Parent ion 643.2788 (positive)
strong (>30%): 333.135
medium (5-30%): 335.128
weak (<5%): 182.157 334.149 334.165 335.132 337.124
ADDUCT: [2M+Na]+
FORMULA: C14H22N4O2S
SMILES: O=C(CN(CC1CCCO1)C1CCCC1)Nc1nncs1
INSTRUMENT: Bruker timsTOF Pro 2
COLLISION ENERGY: 40 eV
